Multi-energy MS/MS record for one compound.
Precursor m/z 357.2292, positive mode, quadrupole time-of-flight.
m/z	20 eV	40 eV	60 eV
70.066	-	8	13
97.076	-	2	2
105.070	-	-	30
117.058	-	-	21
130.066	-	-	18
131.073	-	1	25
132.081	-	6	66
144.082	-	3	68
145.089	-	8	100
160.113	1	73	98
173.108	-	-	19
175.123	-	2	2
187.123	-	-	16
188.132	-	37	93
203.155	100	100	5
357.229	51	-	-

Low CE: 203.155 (C13H19N2+) most intense. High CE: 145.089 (C10H11N+) most intense.
Which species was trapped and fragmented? [M+H]+. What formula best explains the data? C20H28N4O2. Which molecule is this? 1-(2,5-dimethylphenyl)-4-{[5-(oxan-3-yl)-1,3,4-oxadiazol-2-yl]methyl}piperazine. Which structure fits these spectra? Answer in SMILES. c1(CN2CCN(c3cc(C)ccc3C)CC2)nnc(C2CCCOC2)o1.
